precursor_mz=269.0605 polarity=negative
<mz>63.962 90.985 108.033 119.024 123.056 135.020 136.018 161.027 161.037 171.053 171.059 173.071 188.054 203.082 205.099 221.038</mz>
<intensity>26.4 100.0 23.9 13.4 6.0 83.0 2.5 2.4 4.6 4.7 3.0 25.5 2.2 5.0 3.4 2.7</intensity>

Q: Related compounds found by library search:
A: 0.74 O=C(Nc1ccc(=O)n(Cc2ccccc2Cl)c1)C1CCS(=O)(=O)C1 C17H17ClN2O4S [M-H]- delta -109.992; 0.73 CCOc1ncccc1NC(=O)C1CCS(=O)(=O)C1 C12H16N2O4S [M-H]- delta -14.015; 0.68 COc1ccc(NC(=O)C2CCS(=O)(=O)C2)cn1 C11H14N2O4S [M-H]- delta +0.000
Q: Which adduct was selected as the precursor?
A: [M-H]-
Q: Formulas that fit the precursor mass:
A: C11H14N2O4S (+1.3 ppm), C12H10N6S (-3.7 ppm), C8H13ClF2N4O2 (-6.4 ppm), C13H15ClO4 (+7.0 ppm); 39 CHNOPSFCl formulas within 10 ppm
Q: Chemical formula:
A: C11H14N2O4S
Q: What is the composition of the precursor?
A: C11H13N2O4S-
Q: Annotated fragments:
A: 203.082 C11H11N2O2-; 173.071 C10H9N2O-; 135.020 C6H3N2O2-; 123.056 C6H7N2O-; 119.024 C6H3N2O-; 108.033 C5H4N2O-; 90.985 C2H3O2S-; 63.962 O2S-
Q: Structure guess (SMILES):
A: COc1ncccc1NC(=O)C1CCS(=O)(=O)C1
Q: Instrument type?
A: Bruker timsTOF Pro 2
Q: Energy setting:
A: 40 eV
Q: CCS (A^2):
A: 170.8
